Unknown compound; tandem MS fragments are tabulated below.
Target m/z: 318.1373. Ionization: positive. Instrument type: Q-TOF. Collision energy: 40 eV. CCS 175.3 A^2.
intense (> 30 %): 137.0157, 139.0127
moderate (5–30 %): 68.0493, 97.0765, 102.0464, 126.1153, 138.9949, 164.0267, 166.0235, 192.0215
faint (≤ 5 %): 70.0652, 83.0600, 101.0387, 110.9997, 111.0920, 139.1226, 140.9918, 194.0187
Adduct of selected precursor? [M+H]+. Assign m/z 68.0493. C4H6N+. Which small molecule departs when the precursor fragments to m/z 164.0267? C8H14N2O. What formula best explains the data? C17H20ClN3O. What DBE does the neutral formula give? 9. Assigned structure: Clc1cccc(-c2nc(CN(C3CC3)C3CCNC3)co2)c1. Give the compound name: N-{[2-(3-chlorophenyl)-1,3-oxazol-4-yl]methyl}-N-cyclopropylpyrrolidin-3-amine.
